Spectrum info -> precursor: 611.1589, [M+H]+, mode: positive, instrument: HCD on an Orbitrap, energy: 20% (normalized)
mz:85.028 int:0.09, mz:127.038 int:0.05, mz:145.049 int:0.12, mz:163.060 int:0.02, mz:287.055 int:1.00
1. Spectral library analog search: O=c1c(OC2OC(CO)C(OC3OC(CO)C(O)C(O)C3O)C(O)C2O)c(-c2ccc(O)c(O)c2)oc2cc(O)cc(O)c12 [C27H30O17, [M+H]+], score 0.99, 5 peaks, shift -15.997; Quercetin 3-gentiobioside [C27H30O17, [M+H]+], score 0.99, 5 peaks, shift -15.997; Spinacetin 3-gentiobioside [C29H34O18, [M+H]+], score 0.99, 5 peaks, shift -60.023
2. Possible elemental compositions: C27H30O16 (-2.9 ppm), C34H28Cl2N4O3 (-3.6 ppm), C22H39Cl2F2N4O3PS2 (-4.9 ppm); 509 CHNOPSFCl formulas within 5 ppm
3. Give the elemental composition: C27H30O16
4. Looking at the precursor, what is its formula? C27H31O16+
5. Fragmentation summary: 287.055 C15H11O6+, 145.049 C6H9O4+, 85.028 C4H5O2+
6. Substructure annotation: phenol; alcohol; glycoside; benzene ring
7. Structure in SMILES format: C1(O)C(CO)OC(OCC2OC(Oc3c(-c4ccc(O)cc4)oc4cc(O)cc(O)c4c3=O)C(O)C(O)C2O)C(O)C1O
8. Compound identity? Kaempferol 3-O-gentiobioside
